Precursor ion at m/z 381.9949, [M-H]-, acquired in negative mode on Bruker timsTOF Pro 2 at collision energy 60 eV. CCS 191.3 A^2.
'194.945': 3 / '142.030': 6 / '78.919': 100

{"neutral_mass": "383.0018", "formula": "C16H10BrN5O2", "fragments": "194.945 C8H4BrO-, 142.030 C9H4NO-, 78.919 Br-", "smiles": "O=C(Nc1cccc(-c2nnn[nH]2)c1)c1cc2cc(Br)ccc2o1"}
